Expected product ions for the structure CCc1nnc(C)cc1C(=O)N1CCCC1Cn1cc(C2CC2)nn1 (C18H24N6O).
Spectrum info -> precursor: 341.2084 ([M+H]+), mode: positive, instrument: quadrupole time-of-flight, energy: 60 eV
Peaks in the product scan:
{[77.0397,100] [91.0552,66] [93.0705,17] [107.0612,14] [108.0689,15] [121.0767,72] [135.0925,53] [204.1141,27]}
